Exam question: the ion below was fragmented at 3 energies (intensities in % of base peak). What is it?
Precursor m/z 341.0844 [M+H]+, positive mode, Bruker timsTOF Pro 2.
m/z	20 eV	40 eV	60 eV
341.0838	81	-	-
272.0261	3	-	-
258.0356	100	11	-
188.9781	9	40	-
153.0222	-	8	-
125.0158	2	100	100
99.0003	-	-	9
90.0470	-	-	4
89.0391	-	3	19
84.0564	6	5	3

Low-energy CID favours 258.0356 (C11H13ClNO2S+), whereas high-energy CID favours 125.0158 (C7H6Cl+).
Fragments	258.0356 C11H13ClNO2S+, 188.9781 C7H6ClO2S+, 125.0158 C7H6Cl+, 89.0391 C7H5+
Formula	C14H17ClN4O2S
Smiles	Cc1cc(Cl)ccc1S(=O)(=O)N1CCCC1c1nncn1C
